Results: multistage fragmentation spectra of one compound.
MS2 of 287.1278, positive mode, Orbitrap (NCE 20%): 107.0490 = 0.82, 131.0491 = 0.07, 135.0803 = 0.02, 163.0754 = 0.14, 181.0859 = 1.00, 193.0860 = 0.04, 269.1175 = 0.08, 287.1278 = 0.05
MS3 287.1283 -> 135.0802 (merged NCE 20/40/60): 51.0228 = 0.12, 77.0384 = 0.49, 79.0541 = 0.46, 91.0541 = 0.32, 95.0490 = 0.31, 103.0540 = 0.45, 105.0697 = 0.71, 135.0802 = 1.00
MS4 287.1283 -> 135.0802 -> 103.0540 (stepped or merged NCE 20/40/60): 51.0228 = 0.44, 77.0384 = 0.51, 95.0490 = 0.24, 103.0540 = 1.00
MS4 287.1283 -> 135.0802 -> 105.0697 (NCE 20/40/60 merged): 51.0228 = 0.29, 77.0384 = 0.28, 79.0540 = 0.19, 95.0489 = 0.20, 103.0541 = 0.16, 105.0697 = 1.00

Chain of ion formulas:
C17H19O4+ -(C8H8O3)-> C9H11O+ -(CH4O)-> C8H7+
C17H19O4+ -(C8H8O3)-> C9H11O+ -(CH2O)-> C8H9+
ADDUCT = [M+H]+
FORMULA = C17H18O4
SMILES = COc1cccc(OC)c1C(=O)CCc1ccc(O)cc1
